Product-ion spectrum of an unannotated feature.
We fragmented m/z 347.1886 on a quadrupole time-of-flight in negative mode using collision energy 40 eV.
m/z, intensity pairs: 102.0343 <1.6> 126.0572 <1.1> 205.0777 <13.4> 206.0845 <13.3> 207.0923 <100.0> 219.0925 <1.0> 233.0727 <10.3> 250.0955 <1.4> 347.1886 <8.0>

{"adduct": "[M-H]-", "formula": "C21H24N4O", "smiles": "CN1CCC(CNC(=O)Nc2c(-c3ccccc3)[nH]c3ccccc23)C1"}
